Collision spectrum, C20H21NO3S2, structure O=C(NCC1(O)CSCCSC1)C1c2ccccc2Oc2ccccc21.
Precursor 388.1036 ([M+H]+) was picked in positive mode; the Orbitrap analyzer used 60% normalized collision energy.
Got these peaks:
61.0105: I = 3;
85.0104: I = 5;
99.0261: I = 9;
104.9825: I = 2;
111.0261: I = 3;
116.9825: I = 7;
145.0138: I = 15;
181.0647: I = 100
